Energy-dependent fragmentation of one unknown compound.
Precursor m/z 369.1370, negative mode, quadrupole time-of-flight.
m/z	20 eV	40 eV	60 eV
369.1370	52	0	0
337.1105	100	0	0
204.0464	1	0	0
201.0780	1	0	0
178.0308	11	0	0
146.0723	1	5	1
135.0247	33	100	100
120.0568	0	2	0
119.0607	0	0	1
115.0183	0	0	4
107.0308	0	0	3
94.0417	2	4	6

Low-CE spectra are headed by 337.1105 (C18H14FN4O2-); high-CE spectra are headed by 135.0247 (C8H4FO-).
{"adduct": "[M-H]-", "fragments": "337.1105 C18H14FN4O2-, 178.0308 C9H5FNO2-, 135.0247 C8H4FO-", "formula": "C19H19FN4O3", "name": "6-fluoro-N-{[(2S,4S)-4-methoxy-1-(pyrimidin-4-yl)pyrrolidin-2-yl]methyl}-1-benzofuran-3-carboxamide", "smiles": "COC1CC(CNC(=O)c2coc3cc(F)ccc23)N(c2ccncn2)C1"}
